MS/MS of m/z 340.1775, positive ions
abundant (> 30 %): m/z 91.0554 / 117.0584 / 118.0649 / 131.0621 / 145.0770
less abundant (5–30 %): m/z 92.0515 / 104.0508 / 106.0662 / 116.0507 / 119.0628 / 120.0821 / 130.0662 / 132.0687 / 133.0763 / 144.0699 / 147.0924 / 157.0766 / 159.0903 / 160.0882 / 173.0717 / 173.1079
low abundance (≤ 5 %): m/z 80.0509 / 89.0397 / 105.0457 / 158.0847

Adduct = [M+H]+
Candidate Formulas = C13H24F3N5S (-0.7 ppm), C18H21N5O2 (+2.1 ppm), C12H26ClN5O4 (+8.5 ppm); 33 CHNOPSFCl formulas within 10 ppm
Formula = C18H21N5O2
Groups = lactam, secondary amine, pyridine
Smiles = O=C1CC(NCc2nc(C3CC3)no2)C(c2cccnc2)N1C1CC1
Instrument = Bruker timsTOF Pro 2
Collision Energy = 60 eV
Ccs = 182.7
